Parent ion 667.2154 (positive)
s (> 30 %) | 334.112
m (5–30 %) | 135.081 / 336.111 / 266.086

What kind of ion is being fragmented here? [2M+H]+. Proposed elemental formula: C17H19NO4S. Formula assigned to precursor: C34H39N2O8S2+. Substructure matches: amide; sulfone; benzene ring; piperidine; furan. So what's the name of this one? 2-(furan-2-yl)-1-(3-methanesulfonylbenzoyl)piperidine. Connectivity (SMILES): CS(=O)(=O)c1cccc(C(=O)N2CCCCC2c2ccco2)c1. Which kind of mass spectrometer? Bruker timsTOF Pro 2. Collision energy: 20 eV. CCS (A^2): 244.4.
